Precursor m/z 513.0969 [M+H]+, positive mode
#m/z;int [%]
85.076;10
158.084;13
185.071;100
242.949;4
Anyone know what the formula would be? C22H20ClF3N4O3S. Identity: Smurf1-IN-A01. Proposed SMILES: Cc1ccnn1-c1ccc(C(=O)N2CCN(S(=O)(=O)c3ccc(Cl)c(C(F)(F)F)c3)CC2)cc1. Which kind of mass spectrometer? Orbitrap ID-X. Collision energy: NCE 45.
